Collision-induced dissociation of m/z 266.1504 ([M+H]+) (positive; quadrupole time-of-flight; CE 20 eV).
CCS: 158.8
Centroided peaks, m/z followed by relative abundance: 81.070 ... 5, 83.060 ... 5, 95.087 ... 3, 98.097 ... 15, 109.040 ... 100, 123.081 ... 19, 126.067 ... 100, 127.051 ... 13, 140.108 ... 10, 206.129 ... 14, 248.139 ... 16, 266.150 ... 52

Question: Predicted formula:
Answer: C13H19N3O3
Question: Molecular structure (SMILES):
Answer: Cn1cc(C(=O)NC2(CC(=O)O)CCCCC2)cn1
Question: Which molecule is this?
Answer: 2-[1-(1-methyl-1H-pyrazole-4-amido)cyclohexyl]acetic acid
